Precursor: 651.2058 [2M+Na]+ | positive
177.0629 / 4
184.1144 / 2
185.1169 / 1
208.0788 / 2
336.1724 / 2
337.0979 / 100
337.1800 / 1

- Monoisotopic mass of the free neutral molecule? 314.1078
- Composition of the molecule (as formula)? C14H16F2N2O4
- Structural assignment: COC1CC(C(N)=O)N(C(=O)COc2ccc(F)cc2F)C1
- Which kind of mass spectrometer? Bruker timsTOF Pro 2
- CE: stepped 20/40/60 eV
- Collision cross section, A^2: 238.9
